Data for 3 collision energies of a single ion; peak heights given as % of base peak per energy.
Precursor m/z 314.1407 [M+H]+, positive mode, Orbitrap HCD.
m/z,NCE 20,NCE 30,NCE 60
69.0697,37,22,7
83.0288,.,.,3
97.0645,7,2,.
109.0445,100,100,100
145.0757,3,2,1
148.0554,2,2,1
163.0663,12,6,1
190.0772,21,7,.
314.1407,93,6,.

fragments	109.0445 C7H6F+; 69.0697 C5H9+
formula	C16H16FN5O
name	5-CYCLOPENTYL-3-{1-[(3-FLUOROPHENYL)METHYL]-1H-1,2,3-TRIAZOL-4-YL}-1,2,4-OXADIAZOLE
smiles	Fc1cccc(Cn2cc(-c3noc(C4CCCC4)n3)nn2)c1
